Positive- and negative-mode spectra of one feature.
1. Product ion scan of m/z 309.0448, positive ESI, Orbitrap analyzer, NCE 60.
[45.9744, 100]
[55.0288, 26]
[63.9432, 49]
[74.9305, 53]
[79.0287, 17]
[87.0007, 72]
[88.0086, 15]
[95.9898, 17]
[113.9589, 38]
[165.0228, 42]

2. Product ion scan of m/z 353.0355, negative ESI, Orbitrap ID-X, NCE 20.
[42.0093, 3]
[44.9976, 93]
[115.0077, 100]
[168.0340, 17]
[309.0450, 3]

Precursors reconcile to 308.0375 from 309.0448 as [M+H]+; 308.0373 from 353.0355 as [M+HCOO]-.
formula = C8H8N10S2
smiles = Cn1nnnc1Sc1ccc(Sc2nnnn2C)nn1
